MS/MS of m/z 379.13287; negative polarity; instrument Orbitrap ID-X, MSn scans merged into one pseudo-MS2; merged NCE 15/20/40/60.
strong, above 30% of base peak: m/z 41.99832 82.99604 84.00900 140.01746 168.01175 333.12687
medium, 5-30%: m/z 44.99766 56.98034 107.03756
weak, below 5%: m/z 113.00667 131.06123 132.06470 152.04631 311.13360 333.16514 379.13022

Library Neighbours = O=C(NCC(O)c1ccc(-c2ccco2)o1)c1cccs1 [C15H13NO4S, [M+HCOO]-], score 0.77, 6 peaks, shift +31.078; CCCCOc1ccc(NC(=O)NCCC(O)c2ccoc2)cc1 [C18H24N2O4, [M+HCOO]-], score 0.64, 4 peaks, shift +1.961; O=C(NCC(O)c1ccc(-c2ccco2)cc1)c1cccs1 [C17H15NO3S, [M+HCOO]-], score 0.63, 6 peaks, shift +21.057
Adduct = [M+HCOO]-
Candidate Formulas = C13H26F3O2PS (+1.0 ppm), C17H22N2O3S (-1.3 ppm), C8H24FN6O3PS (-1.7 ppm), C7H18ClF3N10 (-3.0 ppm), C13H25ClF2O5 (-3.6 ppm); 33 CHNOPSFCl formulas within 5 ppm
Formula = C17H22N2O3S
Fragments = 333.12687 C17H21N2O3S-, 168.01175 C7H6NO2S-, 82.99604 C4H3S-
Groups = alcohol; urea; benzene ring; thiophene
Smiles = N(CC(O)c1cccs1)C(=O)Nc1ccc(OCCCC)cc1
